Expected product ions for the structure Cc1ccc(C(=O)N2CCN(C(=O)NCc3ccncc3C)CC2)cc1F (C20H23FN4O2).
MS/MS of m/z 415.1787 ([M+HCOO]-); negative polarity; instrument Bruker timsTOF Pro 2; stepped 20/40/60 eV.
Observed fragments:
109.046:13 147.057:3 152.051:5 221.110:100 369.174:71
Ion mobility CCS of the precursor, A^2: 276.1
